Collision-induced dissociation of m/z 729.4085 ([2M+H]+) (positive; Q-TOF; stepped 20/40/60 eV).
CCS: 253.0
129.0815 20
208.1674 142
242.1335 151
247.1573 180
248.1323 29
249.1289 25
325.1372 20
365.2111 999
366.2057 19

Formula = C20H24N6O
Fragments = 365.2111 C20H25N6O+; 247.1573 C13H19N4O+
Groups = amide, benzene ring, piperidine, pyrazole
Smiles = O=C(Cn1cc2ccccc2n1)N1CCCCC1c1nnc2n1CCCC2
